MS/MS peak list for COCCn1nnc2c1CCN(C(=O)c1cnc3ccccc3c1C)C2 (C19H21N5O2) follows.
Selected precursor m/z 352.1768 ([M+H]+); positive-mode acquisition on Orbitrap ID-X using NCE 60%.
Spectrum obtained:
59.0489:104 115.0540:807 123.0914:82 142.0650:999 143.0728:101 144.0806:180 170.0600:731 172.0758:128
